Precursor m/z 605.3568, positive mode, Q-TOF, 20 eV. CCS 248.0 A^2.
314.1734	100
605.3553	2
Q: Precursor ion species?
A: [2M+Na]+
Q: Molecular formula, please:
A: C17H25NO3
